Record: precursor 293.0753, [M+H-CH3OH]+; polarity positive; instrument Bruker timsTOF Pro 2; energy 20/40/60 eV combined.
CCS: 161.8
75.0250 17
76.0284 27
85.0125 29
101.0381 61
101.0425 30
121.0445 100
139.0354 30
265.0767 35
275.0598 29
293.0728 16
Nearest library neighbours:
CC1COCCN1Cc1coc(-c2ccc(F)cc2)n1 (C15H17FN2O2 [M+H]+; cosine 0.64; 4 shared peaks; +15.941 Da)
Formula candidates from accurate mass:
C15H17FN2O3S (-0.5 ppm), C10H18ClFN6OS (+2.2 ppm), C12H19Cl2FN4O (+6.9 ppm); 74 CHNOPSFCl formulas within 10 ppm
Top-ranked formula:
C15H17FN2O3S
Suggested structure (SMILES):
COC(C)(C(=O)Nc1nc(CCO)cs1)c1ccccc1F
